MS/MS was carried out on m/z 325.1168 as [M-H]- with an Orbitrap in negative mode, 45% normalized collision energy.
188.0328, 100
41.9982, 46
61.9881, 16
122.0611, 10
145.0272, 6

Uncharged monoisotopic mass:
326.1242
Provide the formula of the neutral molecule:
C16H17F3N2O2
Elucidated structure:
Cn1cccc1C(O)CCNC(=O)c1cccc(C(F)(F)F)c1
